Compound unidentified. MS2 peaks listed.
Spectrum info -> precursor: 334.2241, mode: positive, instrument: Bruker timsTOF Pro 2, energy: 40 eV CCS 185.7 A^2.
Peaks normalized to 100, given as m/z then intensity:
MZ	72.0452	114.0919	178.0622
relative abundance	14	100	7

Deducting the [M+H]+ adduct from the precursor gives 334.2241 - 1.0073 = 333.2168 Da.
Got 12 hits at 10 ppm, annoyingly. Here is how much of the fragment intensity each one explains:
C17H27N5O2 +1.0 ppm, 100%
C14H28FN5O3 -2.4 ppm, 100%
C15H32N3O3P -3.9 ppm, 100%
C16H32ClN3O2 -4.4 ppm, 100%
Coverage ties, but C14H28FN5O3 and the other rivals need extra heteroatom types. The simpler C17H27N5O2 is right (+1.0 ppm; RDBE 7).
Can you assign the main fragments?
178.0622 C8H8N3O2+, loss of C9H20N2
114.0919 C6H12NO+, loss of C11H16N4O
72.0452 C3H6NO+, loss of C14H22N4O
Each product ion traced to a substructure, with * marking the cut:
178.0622 *C(=O)CCCn1ccc(NC(*)=O)n1
114.0919 *CCCC(=O)N(C)C
72.0452 *C(=O)N(C)C
Spectrum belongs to N-{1-[3-(dimethylcarbamoyl)propyl]-1H-pyrazol-3-yl}-6,6-dimethyl-3-azabicyclo[3.1.0]hexane-3-carboxamide (C17H27N5O2); structure given as CN(C)C(=O)CCCn1ccc(NC(=O)N2CC3C(C2)C3(C)C)n1.
